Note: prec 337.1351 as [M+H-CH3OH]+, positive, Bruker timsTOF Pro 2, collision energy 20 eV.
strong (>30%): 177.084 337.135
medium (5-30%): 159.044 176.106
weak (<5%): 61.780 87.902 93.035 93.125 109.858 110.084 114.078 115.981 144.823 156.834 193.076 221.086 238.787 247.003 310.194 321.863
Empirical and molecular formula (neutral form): C21H21FN2O3. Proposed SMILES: COCc1c(C(=O)N2CCN(c3ccccc3F)CC2)oc2ccccc12. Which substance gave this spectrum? 1-(2-fluorophenyl)-4-[3-(methoxymethyl)-1-benzofuran-2-carbonyl]piperazine.
